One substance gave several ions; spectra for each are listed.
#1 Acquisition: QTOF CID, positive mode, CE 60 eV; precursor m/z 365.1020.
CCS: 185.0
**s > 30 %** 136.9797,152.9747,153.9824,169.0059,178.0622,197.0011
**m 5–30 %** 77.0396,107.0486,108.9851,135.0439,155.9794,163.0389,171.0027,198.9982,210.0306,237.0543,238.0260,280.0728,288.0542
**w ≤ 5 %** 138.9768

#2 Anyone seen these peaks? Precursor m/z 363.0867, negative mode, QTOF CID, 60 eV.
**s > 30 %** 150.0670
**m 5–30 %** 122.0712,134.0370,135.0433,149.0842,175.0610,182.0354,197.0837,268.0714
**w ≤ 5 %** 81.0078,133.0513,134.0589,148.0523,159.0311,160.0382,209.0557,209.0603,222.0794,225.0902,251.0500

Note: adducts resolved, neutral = 364.0947 from 365.1020 as [M+H]+; 364.0940 from 363.0867 as [M-H]-.
- Candidate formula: C16H17ClN4O4
- MS2 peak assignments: from the [M+H]+ precursor, 288.0542 C14H11ClN3O2+; 197.0011 C9H6ClO3+; 169.0059 C8H6ClO2+; 152.9747 C7H2ClO2+; 136.9797 C7H2ClO+
- Identify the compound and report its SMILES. COC(=O)c1ccc(Cl)c(C(=O)Nc2c(C(C)C)n[nH]c2C(N)=O)c1
- Molecule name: methyl 3-{[5-carbamoyl-3-(propan-2-yl)-1H-pyrazol-4-yl]carbamoyl}-4-chlorobenzoate
